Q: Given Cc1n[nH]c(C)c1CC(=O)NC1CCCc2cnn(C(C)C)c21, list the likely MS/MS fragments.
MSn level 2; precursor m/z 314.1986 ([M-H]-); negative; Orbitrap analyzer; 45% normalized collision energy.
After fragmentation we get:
strong (>30%): 41.998 109.077 152.083
